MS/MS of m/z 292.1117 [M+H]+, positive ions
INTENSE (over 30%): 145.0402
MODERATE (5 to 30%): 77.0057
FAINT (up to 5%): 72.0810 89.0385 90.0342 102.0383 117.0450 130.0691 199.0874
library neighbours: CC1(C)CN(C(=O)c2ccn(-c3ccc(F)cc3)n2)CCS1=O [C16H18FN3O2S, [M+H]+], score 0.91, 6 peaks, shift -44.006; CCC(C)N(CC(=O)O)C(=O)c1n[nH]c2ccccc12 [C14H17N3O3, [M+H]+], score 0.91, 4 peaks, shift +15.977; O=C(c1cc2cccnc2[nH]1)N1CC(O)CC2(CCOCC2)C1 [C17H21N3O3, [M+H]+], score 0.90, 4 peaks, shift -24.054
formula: C14H17N3O2S
fragments: 145.0402 C8H5N2O+; 130.0691 C6H12NS+; 117.0450 C7H5N2+; 77.0057 C2H5OS+; 72.0810 C4H10N+
rdbe: 8
smiles: CC1(C)CN(C(=O)c2n[nH]c3ccccc23)CCS1=O
instrument: Bruker timsTOF Pro 2
collision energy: 40 eV
ccs: 163.4
